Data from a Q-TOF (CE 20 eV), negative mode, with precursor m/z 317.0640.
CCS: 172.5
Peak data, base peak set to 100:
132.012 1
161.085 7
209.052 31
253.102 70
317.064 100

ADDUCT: [M-H]-
CANDIDATE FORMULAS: C10H18ClF2N2O3P (+0.4 ppm), C12H18N2O4S2 (+1.5 ppm), C13H14N6S2 (-2.7 ppm); 81 CHNOPSFCl formulas within 10 ppm
FORMULA: C12H18N2O4S2
FRAGMENTS: 209.052 C10H11NO2S-
SMILES: CN(C)S(=O)(=O)c1ccc(S(=O)(=O)NCC2CC2)cc1
